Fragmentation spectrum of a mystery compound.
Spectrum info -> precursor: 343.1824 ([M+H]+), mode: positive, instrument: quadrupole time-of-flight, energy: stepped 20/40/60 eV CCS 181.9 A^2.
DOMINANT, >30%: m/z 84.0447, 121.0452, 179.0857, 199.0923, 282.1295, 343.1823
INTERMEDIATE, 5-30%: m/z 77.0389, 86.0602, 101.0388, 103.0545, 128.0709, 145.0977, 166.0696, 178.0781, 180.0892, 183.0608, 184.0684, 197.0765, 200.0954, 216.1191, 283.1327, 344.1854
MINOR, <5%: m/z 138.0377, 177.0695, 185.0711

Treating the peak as [M+H]+ leaves a neutral of 343.1824 - 1.0073 = 342.1751 Da.
Even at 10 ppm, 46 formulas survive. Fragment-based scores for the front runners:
C20H23FN2O2 +2.2 ppm, 84%
C13H31N2O4PS +2.7 ppm, 71%
C13H20F2N8O +6.8 ppm, 78%
Top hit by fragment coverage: C20H23FN2O2 [+2.2 ppm, RDBE 10]
Key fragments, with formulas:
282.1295 C18H17FNO+, loss of C2H7NO
199.0923 C14H12F+, loss of C6H12N2O2
179.0857 C14H11+, loss of C6H13FN2O2
121.0452 C8H6F+, loss of C12H18N2O2
84.0447 C4H6NO+, loss of C16H18FNO
Structural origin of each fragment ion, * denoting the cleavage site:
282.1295 *CC(*)CC(=O)NC(Cc1ccccc1)c1ccccc1F
199.0923 *C(Cc1ccccc1)c1ccccc1F
179.0857 *c1ccccc1C(*)Cc1ccccc1
121.0452 *CC(*)c1ccccc1F
It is N-[1-(2-fluorophenyl)-2-phenylethyl]-2-(morpholin-2-yl)acetamide, C20H23FN2O2; SMILES string O=C(CC1CNCCO1)NC(Cc1ccccc1)c1ccccc1F.
